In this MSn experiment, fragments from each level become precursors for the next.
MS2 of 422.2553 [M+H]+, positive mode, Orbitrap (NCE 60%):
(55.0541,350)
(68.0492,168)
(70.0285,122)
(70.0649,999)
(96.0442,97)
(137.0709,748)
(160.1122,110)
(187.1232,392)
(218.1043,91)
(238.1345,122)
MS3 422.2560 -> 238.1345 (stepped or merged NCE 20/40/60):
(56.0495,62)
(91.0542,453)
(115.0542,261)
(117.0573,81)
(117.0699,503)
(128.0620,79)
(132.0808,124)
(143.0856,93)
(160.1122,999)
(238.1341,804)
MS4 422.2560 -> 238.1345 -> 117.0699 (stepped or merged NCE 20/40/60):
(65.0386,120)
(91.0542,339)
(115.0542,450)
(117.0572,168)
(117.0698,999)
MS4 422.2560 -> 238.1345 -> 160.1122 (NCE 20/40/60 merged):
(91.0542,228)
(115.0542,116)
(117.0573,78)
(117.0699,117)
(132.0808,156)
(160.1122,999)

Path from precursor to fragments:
C24H32N5O2+ -(C9H16N2O2)-> C15H16N3+ -(C6H7N3)-> C9H9+
C24H32N5O2+ -(C9H16N2O2)-> C15H16N3+ -(C4H2N2)-> C11H14N+
Formula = C24H31N5O2
Smiles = C1CN(c2cc(C(=O)NCC3CC3)nc(N3CCCC(c4ccccc4)C3)n2)CC1O
